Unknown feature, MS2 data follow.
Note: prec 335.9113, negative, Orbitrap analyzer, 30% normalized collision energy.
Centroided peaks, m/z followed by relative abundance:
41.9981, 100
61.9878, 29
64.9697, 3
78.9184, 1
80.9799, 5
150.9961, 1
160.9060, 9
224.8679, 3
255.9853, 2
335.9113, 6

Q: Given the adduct [M-H]-, what is the neutral mass? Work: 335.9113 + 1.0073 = 336.9186 Da.
Allowing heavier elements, C8H8BrN3O3S2 fits at -1.4 ppm (RDBE 6).
Consistent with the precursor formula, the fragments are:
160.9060 C4H2BrS-, loss of C4H5N3O3S
80.9799 C4HS-, loss of C4H6BrN3O3S
64.9697 HO2S-, loss of C8H6BrN3OS
Fragment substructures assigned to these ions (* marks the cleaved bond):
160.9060 *c1ccc(Br)s1
80.9799 *c1ccc(*)s1
The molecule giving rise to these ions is Cc1noc(CNS(=O)(=O)c2ccc(Br)s2)n1 (C8H8BrN3O3S2).
